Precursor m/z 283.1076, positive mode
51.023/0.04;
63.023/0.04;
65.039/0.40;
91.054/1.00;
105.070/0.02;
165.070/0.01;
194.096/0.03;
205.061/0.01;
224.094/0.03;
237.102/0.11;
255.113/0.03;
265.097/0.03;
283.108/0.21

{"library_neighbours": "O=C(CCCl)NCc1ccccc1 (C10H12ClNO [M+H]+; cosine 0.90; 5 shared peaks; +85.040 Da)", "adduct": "[M+H]+", "candidate_formulas": "C14H16F2N2S (+0.3 ppm), C16H14N2O3 (-0.4 ppm), C8H18N4O5S (+1.9 ppm), C12H18F3O2P (+2.4 ppm), C11H15ClN6O (+2.6 ppm); 17 CHNOPSFCl formulas within 5 ppm", "formula": "C16H14N2O3", "precursor_ion": "C16H15N2O3+", "class": "Indazoles", "groups": "carboxylic acid; benzene ring; pyrazole", "smiles": "O=C(O)COc1nn(Cc2ccccc2)c2ccccc12", "name": "bendazac", "instrument": "Orbitrap ID-X, MSn scans merged into one pseudo-MS2", "collision_energy": "stepped or merged NCE 20/30/40/60"}
